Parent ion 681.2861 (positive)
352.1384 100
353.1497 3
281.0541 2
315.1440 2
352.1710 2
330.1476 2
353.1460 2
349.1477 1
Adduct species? [2M+Na]+
State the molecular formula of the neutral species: C16H19N5O3
Identify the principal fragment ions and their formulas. 352.1384 C16H19N5NaO3+
Structure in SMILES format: Cn1cc(-n2cc(C(=O)NC3CCCCNC3=O)ccc2=O)cn1
Instrument: Bruker timsTOF Pro 2
CE: 40 eV
Collision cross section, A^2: 249.1
